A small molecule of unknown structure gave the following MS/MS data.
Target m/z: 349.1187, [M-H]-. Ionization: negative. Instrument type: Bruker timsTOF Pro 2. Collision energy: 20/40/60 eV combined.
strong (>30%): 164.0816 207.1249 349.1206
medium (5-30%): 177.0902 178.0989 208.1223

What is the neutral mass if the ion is [M-H]-? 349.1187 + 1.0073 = 350.1260 Da.
10 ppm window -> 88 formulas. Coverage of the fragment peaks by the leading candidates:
C12H22N4O6S -0.1 ppm, 100%
C15H19ClN6O2 +0.5 ppm, 100%
C10H16F2N8O4 -0.8 ppm, 100%
C20H18N2O4 -1.9 ppm, 100%
C10H20Cl2N10 +2.9 ppm, 100%
Fragment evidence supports C15H19ClN6O2 and C20H18N2O4 equally; accepted formula C15H19ClN6O2 at +0.5 ppm with RDBE 9.
Annotated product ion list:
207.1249 C10H15N4O-, loss of C5H3ClN2O
178.0989 C9H12N3O-, loss of C6H6ClN3O
164.0816 C8H10N3O-, loss of C7H8ClN3O
Product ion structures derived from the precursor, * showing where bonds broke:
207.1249 *N1CCC(c2cc(O)nc(N(C)C)n2)C1
Final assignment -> 2-(4-chloro-1H-pyrazol-1-yl)-1-{3-[2-(dimethylamino)-6-hydroxypyrimidin-4-yl]pyrrolidin-1-yl}ethan-1-one, C15H19ClN6O2, CN(C)c1nc(O)cc(C2CCN(C(=O)Cn3cc(Cl)cn3)C2)n1
